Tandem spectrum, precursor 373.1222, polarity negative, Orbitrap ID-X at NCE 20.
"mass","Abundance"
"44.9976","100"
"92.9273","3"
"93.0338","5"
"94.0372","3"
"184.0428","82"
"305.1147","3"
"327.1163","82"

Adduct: [M+HCOO]-. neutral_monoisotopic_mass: 328.1245. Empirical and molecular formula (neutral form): C18H20N2O2S. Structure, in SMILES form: Cc1ccc(S(=O)(=O)N(C)CCc2c[nH]c3ccccc23)cc1.
